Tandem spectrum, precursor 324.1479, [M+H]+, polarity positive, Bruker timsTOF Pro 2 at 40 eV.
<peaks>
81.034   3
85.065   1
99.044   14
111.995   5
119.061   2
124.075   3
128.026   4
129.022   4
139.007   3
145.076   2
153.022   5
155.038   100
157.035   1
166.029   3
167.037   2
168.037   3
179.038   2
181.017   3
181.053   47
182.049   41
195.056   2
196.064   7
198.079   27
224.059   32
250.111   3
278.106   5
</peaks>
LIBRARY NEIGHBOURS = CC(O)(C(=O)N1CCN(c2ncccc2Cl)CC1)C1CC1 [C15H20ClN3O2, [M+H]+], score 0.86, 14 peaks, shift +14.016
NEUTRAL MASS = 323.1401
FORMULA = C16H22ClN3O2
FRAGMENTS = 182.049 C8H9ClN3+; 181.053 C9H10ClN2+; 155.038 C7H8ClN2+
SMILES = CCOC1CC(C(=O)N2CCN(c3ncccc3Cl)CC2)C1
